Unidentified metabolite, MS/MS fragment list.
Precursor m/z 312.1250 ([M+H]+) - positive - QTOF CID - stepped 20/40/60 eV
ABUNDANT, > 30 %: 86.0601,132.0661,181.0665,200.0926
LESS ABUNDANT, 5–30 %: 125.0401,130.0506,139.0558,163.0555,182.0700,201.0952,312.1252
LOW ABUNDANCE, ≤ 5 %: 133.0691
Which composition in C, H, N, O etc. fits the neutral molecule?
C15H18FNO5
Structural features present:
carboxylic acid, amide, benzene ring, morpholine, aryl fluoride
Structure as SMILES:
O=C(O)C1COCCN1C(=O)CCCOc1ccccc1F
